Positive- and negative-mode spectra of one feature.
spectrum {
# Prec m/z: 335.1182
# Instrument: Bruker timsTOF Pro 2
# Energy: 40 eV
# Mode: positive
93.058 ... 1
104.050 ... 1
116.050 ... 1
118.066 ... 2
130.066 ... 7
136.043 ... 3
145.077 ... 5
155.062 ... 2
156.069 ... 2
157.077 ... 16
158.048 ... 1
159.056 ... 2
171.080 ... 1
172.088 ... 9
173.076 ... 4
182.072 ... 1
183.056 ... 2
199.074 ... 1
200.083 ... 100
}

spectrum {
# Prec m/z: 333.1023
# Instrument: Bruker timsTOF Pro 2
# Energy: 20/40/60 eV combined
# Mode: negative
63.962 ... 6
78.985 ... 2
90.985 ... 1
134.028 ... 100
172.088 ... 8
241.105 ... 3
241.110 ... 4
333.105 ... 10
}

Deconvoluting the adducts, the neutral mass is 334.1109 from 335.1182 as [M+H]+, 334.1096 from 333.1023 as [M-H]-.
Question: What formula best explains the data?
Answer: C15H18N4O3S
Question: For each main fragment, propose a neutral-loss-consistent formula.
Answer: from the [M+H]+ precursor, 200.083 C11H10N3O+, 172.088 C10H10N3+, 157.077 C10H9N2+, 145.077 C9H9N2+, 136.043 C4H10NO2S+
Question: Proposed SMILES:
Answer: Cc1c(NC(=O)N2CCS(=O)(=O)CC2)cnn1-c1ccccc1
Question: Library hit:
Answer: N-(5-methyl-1-phenyl-1H-pyrazol-4-yl)-1,1-dioxo-1lambda6-thiomorpholine-4-carboxamide
